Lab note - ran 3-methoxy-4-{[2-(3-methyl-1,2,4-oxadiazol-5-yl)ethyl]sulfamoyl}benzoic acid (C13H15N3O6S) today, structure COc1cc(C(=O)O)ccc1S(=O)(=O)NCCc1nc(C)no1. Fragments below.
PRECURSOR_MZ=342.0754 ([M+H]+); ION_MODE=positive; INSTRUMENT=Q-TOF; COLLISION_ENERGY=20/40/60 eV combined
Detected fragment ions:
215.0014 100 C8H7O5S+
342.0757 76 C13H16N3O6S+
324.0649 49 C13H14N3O5S+
77.0389 45 C6H5+
111.0560 40 C5H7N2O+
121.0291 33 C7H5O2+
95.0495 32 C6H7O+
167.0344 27
79.0545 24 C6H7+
190.0286 24
99.0558 18 C4H7N2O+
65.0392 13
Ion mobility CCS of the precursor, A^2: 176.7
